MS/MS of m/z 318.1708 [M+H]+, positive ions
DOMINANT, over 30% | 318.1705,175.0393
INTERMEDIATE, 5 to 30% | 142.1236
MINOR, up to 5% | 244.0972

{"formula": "C18H23NO4", "name": "5-{[3-(2-methylpropoxy)pyrrolidin-1-yl]methyl}-1-benzofuran-2-carboxylic acid", "smiles": "CC(C)COC1CCN(Cc2ccc3oc(C(=O)O)cc3c2)C1", "instrument": "Bruker timsTOF Pro 2", "collision_energy": "20 eV", "ccs": "184.6"}
